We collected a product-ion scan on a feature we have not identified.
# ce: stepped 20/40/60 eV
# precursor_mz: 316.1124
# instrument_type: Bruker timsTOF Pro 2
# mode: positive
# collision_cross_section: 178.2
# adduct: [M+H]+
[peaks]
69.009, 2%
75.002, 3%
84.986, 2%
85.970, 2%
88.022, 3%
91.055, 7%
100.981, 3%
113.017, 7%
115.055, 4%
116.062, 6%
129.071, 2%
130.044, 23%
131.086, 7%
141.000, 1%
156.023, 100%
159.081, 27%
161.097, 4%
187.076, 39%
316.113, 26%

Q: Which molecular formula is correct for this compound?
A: C16H17N3O2S
Q: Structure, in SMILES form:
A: CCc1nnc(NC(=O)Cc2coc3c(C)c(C)ccc23)s1
Q: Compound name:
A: 2-(6,7-dimethyl-1-benzofuran-3-yl)-N-(5-ethyl-1,3,4-thiadiazol-2-yl)acetamide
